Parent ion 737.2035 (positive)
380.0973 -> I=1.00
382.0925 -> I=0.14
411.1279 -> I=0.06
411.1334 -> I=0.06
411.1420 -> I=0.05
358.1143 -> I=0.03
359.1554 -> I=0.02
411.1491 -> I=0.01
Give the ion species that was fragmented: [2M+Na]+
MONOISOTOPIC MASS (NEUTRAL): 357.1069
Based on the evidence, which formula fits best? C16H23NO4S2
Instrument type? Bruker timsTOF Pro 2
Collision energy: 40 eV
CCS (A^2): 282.9
